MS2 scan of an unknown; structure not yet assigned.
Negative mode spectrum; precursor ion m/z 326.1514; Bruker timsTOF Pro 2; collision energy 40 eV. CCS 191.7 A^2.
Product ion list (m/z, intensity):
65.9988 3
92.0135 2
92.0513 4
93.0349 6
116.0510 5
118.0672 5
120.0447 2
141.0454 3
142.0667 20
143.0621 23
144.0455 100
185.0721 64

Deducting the [M-H]- adduct from the precursor gives 326.1514 + 1.0073 = 327.1587 Da.
Accurate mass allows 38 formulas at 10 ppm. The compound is C18H21N3O3 (+1.2 ppm, 10 rings plus double bonds).
Which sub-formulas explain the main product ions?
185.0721 C11H9N2O-, loss of C7H11NO2
142.0667 C10H8N-, loss of C8H12N2O3
93.0349 C6H5O-, loss of C12H15N3O2
92.0513 C6H6N-, loss of C12H14N2O3
65.9988 C3NO-, loss of C15H20N2O2
Parts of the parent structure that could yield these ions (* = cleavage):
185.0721 *Nc1ccnc(Oc2ccccc2)c1
93.0349 *Oc1ccccc1
Final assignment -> 1-(2-phenoxypyridin-4-yl)-3-[(1r,4r)-4-hydroxycyclohexyl]urea, C18H21N3O3, O=C(Nc1ccnc(Oc2ccccc2)c1)NC1CCC(O)CC1
